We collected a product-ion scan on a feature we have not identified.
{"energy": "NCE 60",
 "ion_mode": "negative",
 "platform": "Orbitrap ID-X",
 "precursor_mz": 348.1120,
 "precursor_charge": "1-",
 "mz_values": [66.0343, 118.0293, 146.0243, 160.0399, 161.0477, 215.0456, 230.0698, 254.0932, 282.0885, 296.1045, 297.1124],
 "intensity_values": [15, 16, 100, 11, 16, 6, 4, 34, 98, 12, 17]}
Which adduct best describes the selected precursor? [M+Cl]-
What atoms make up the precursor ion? C17H19ClN3O3-
What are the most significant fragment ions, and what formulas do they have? 297.1124 C16H15N3O3-, 296.1045 C16H14N3O3-, 282.0885 C15H12N3O3-, 254.0932 C14H12N3O2-, 215.0456 C11H7N2O3-, 160.0399 C9H6NO2-, 118.0293 C7H4NO-, 66.0343 C4H4N-
Which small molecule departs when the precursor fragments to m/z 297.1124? CH4Cl
State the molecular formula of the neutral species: C17H19N3O3
How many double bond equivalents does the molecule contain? 10
Molecular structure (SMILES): c1(OC)cc2[nH]c(C(=O)NCCn3cccc3)cc2cc1OC
